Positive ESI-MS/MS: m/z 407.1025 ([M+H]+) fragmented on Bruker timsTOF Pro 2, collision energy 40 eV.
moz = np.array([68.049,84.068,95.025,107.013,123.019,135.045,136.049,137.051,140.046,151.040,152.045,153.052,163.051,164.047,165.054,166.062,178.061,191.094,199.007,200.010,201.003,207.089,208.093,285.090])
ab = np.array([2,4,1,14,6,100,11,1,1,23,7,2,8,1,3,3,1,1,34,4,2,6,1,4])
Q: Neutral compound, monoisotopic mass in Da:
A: 406.0947
Q: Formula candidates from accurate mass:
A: C15H12F2N8O4 (+0.7 ppm), C17H18N4O6S (+1.3 ppm), C11H23ClN4O8S (+6.7 ppm), C14H22N4O6S2 (-7.0 ppm), C13H20ClN6O5P (+7.6 ppm); 219 CHNOPSFCl formulas within 10 ppm
Q: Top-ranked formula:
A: C17H18N4O6S
Q: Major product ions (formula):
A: 199.007 C8H7O4S+, 163.051 C8H7N2O2+, 135.045 C8H7O2+, 123.019 C5H3N2O2+, 107.013 C6H3O2+
Q: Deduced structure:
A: C1CN(C(=O)c2ccc(=O)[nH]n2)CCN1S(=O)(=O)c1ccc2c(c1)OCCO2
